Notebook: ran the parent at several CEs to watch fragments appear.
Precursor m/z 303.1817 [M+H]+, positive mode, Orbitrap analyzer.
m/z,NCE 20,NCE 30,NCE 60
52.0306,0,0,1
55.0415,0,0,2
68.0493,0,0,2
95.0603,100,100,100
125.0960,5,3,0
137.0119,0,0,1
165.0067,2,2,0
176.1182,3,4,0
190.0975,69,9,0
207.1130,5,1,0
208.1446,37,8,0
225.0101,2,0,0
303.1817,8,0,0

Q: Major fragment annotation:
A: 208.1446 C11H18N3O+; 190.0975 C10H12N3O+; 95.0603 C5H7N2+
Q: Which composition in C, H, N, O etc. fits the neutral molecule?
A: C16H22N4O2
Q: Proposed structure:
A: COC1CC(COc2cccnc2)N(Cc2ccnn2C)C1
